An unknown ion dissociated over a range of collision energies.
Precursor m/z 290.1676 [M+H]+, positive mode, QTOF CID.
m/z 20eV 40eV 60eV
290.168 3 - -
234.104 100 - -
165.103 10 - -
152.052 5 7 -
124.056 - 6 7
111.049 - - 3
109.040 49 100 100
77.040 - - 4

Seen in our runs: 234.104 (C12H13FN3O+) tops the low-energy scan, 109.040 (C5H5N2O+) tops the high-energy scan.
- Which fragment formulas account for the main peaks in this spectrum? 234.104 C12H13FN3O+, 109.040 C5H5N2O+
- Formula: C16H20FN3O
- 2D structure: Cc1cc(C(=O)N(C)c2ccccc2F)nn1C(C)(C)C
- Compound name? 1-tert-butyl-N-(2-fluorophenyl)-N,5-dimethyl-1H-pyrazole-3-carboxamide
